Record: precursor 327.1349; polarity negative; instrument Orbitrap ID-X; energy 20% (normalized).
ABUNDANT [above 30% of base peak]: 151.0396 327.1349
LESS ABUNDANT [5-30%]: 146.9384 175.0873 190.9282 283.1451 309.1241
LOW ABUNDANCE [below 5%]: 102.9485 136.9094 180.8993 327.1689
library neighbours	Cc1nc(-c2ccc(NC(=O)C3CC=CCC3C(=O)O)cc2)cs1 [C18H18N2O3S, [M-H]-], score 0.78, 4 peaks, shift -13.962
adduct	[M-H]-
candidate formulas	C18H20N2O4 (-0.4 ppm), C10H22ClFN6O3 (-1.3 ppm), C10H24N4O6S (+1.6 ppm), C11H26ClN4O3P (-2.8 ppm); 26 CHNOPSFCl formulas within 5 ppm
formula	C18H20N2O4
neutral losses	CO2 (carbon dioxide) to 283.1451
smiles	O=C(O)C1CC=CCC1C(=O)Nc1ccc(N2CCCC2=O)cc1
